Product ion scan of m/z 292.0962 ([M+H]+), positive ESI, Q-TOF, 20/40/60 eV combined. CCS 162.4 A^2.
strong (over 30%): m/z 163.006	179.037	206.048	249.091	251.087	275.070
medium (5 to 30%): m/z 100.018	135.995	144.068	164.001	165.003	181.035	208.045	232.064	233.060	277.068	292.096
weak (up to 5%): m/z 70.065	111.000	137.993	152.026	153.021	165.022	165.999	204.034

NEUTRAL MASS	291.0887
FRAGMENTS	275.070 C13H12ClN4O+, 249.091 C12H14ClN4+, 232.064 C12H11ClN3+, 206.048 C10H9ClN3+, 163.006 C8H4ClN2+
FORMULA	C13H14ClN5O
GROUPS	urea, benzene ring, piperazine, aryl chloride
SMILES	NC(=O)N1CCN(c2cnc3cc(Cl)ccc3n2)CC1
